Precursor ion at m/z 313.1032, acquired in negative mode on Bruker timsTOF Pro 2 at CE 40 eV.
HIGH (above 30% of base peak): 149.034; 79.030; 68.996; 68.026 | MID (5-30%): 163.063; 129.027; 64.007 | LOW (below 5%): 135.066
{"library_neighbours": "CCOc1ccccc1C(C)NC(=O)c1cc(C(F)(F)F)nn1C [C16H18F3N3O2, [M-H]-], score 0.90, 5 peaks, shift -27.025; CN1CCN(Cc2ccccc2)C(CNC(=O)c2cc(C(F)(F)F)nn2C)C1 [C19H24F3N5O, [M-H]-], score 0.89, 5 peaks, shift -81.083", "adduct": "[M-H]-", "candidate_formulas": "C14H16F6O (-0.2 ppm), C12H13F3N6O (+0.6 ppm), C13H24ClFO3S (-4.4 ppm), C16H17F3O3 (-8.0 ppm); 52 CHNOPSFCl formulas within 10 ppm", "formula": "C12H13F3N6O", "fragments": "149.034 C5H4F3N2-, 79.030 C4H3N2-, 68.996 CF3-, 68.026 C2H2N3-, 64.007 C3N2-", "smiles": "Cn1nc(C(F)(F)F)cc1C(=O)NC1CCCn2ncnc21", "name": "1-methyl-N-{5H,6H,7H,8H-[1,2,4]triazolo[1,5-a]pyridin-8-yl}-3-(trifluoromethyl)-1H-pyrazole-5-carboxamide"}
